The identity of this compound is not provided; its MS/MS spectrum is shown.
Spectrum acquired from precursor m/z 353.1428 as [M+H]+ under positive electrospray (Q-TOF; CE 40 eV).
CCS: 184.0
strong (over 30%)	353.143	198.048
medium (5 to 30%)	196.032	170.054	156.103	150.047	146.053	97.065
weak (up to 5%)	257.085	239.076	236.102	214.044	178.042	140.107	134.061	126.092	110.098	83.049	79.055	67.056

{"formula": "C16H18F2N4O3", "rdbe": "9", "smiles": "O=C(c1ccc2nnc(C(F)F)n2c1)N1CCOC2(CCOCC2)C1", "name": "4-[3-(difluoromethyl)-[1,2,4]triazolo[4,3-a]pyridine-6-carbonyl]-1,9-dioxa-4-azaspiro[5.5]undecane"}
